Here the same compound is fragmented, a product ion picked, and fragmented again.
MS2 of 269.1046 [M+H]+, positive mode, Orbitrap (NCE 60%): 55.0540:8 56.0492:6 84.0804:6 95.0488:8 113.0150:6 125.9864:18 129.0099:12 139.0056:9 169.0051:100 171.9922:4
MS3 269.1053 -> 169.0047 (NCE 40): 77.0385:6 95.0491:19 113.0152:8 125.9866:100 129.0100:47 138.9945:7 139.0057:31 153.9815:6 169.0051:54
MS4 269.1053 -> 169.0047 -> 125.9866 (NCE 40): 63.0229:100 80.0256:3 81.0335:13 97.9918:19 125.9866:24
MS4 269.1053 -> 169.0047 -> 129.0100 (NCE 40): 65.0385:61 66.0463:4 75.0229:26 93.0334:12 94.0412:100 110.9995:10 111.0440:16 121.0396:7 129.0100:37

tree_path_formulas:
C13H18ClN2O2+ -(C5H12N2)-> C8H6ClO2+ -(C2H3O)-> C6H3ClO+
C13H18ClN2O2+ -(C5H12N2)-> C8H6ClO2+ -(C2O)-> C6H6ClO+
Question: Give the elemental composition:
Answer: C13H17ClN2O2
Question: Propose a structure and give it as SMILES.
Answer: COc1cc(Cl)ccc1C(=O)NC1CCNCC1
